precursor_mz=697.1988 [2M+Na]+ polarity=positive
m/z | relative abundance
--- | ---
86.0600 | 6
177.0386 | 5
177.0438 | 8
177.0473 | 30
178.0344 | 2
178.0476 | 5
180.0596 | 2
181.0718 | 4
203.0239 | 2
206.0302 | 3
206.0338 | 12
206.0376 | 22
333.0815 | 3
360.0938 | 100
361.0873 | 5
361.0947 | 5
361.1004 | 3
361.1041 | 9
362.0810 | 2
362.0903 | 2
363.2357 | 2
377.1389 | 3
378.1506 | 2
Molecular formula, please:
C14H19N5OS2
Detected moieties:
urea, thiazole
2D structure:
CCCCc1nnc(NC(=O)NC(c2nccs2)C2CC2)s1
Name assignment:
3-(5-butyl-1,3,4-thiadiazol-2-yl)-1-[cyclopropyl(1,3-thiazol-2-yl)methyl]urea
MS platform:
Bruker timsTOF Pro 2
Collision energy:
stepped 20/40/60 eV
